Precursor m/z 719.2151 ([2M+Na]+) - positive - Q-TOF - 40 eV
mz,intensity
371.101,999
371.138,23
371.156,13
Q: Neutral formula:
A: C15H19F3N2O2S
